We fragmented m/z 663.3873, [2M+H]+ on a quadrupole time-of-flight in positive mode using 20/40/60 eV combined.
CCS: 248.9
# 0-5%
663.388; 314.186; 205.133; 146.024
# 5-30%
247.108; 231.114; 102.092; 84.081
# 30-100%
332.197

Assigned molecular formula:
C18H25N3O3
What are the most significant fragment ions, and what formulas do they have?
332.197 C18H26N3O3+, 247.108 C13H15N2O3+, 231.114 C13H15N2O2+, 102.092 C5H12NO+, 84.081 C5H10N+
Total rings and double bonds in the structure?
8
SMILES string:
O=C(Nc1cccc(C(=O)N2CCCCC2)c1)N1CCCC(O)C1
Identify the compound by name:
3-hydroxy-N-[3-(piperidine-1-carbonyl)phenyl]piperidine-1-carboxamide
